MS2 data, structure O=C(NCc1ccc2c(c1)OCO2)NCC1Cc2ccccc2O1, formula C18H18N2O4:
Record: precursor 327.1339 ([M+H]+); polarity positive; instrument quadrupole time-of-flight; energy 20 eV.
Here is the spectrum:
107.049 | 10 (C7H7O+); 133.065 | 8 (C9H9O+);
135.045 | 40 (C8H7O2+); 150.092 | 100 (C9H12NO+);
176.032 | 3; 327.134 | 10 (C18H19N2O4+)
CCS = 174.2
